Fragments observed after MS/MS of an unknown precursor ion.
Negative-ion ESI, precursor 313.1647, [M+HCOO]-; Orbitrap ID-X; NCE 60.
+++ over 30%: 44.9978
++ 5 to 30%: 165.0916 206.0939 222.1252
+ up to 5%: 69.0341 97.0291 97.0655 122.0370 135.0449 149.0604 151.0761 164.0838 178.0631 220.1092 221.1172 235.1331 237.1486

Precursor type [M+HCOO]-; M(neutral) = 313.1647 - 44.9982 = 268.1665 Da.
The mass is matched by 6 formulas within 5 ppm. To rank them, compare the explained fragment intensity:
C15H24O4 -3.6 ppm, 100%
C8H21FN6O3 +2.2 ppm, 95%
C9H25N4O3P +0.3 ppm, 89%
Result: C15H24O4 explains the most MS/MS signal at -3.6 ppm, RDBE 4.
Annotated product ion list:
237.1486 C14H21O3-, loss of C2H4O3
222.1252 C13H18O3-, loss of C3H7O3
221.1172 C13H17O3-, loss of C3H8O3
206.0939 C12H14O3-, loss of C4H11O3
165.0916 C10H13O2-, loss of C6H12O4
122.0370 C7H6O2-, loss of C9H19O4
The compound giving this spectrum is Ustusol a, C15H24O4, SMILES CC1=CC(=O)C2C(C)(C)C(O)CCC2(C)C1(O)CO.
Can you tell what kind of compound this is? Organooxygen compounds / Carbonyl compounds
